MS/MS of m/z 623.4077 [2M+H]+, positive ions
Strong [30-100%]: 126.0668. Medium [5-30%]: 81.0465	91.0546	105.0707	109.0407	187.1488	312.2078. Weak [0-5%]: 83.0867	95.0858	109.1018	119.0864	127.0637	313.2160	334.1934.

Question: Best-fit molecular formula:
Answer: C19H25N3O
Question: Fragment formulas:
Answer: 312.2078 C19H26N3O+; 187.1488 C14H19+; 126.0668 C5H8N3O+; 105.0707 C8H9+; 91.0546 C7H7+
Question: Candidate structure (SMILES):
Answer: C1CCCCC1CC(NC(=O)Cc1ccn[nH]1)c1ccccc1
Question: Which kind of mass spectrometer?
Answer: Bruker timsTOF Pro 2
Question: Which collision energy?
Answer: 40 eV
Question: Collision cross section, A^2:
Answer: 263.5
